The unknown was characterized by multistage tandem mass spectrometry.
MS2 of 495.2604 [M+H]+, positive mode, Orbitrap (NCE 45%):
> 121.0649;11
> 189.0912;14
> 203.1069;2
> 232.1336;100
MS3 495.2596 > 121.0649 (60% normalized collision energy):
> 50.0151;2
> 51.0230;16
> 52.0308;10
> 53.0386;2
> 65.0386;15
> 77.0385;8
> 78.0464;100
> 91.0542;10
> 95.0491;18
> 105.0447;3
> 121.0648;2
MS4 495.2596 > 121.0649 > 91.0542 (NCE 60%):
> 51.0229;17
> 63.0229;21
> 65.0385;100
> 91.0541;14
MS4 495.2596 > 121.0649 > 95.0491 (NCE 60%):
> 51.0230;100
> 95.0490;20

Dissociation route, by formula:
C27H35N4O5+ -(C19H26N4O4)-> C8H9O+ -(CH2O)-> C7H7+
C27H35N4O5+ -(C19H26N4O4)-> C8H9O+ -(C2H2)-> C6H7O+
Q: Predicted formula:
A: C27H34N4O5
Q: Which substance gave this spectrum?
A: NVP-TNKS656
Q: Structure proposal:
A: COc1ccc(C(=O)C2CCN(CC(=O)N(Cc3nc4c(c(=O)[nH]3)COCC4)CC3CC3)CC2)cc1
